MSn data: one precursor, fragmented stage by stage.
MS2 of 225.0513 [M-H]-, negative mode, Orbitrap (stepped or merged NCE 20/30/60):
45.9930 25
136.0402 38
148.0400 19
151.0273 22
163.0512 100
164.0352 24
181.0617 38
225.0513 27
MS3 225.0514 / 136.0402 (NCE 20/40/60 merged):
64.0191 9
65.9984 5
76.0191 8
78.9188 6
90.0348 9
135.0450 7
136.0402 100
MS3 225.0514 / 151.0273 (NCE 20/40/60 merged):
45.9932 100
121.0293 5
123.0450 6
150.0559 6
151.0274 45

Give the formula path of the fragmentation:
C9H9N2O5-, minus C2H3NO3 gives C7H6NO2-
C9H9N2O5-, minus C2H4NO2 gives C7H5NO3-
{"formula": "C9H10N2O5", "class": "Amino acids, peptides, and analogues", "smiles": "NC(Cc1ccc(O)c([N+](=O)[O-])c1)C(=O)O", "name": "3-Nitro-L-tyrosine"}
